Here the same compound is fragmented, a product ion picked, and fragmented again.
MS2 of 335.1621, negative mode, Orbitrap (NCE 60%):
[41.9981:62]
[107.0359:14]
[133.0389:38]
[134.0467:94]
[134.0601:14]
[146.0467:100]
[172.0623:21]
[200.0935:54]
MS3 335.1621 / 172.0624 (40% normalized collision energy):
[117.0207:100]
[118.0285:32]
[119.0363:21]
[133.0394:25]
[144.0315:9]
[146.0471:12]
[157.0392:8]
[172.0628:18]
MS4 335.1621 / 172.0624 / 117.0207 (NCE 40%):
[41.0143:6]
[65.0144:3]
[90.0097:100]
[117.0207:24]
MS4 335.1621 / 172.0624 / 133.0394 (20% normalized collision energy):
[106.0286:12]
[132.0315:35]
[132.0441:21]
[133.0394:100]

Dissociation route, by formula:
C18H19N6O-, minus C10H13NO gives C8H6N5-, minus C3H5N gives C5HN4-
C18H19N6O-, minus C10H13NO gives C8H6N5-, minus C3H3 gives C5H3N5-
1. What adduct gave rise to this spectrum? [M-H]-
2. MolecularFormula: C18H20N6O
3. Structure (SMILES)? Cc1ccccc1C(=O)NC1CCN(c2ncnc3nc[nH]c23)CC1
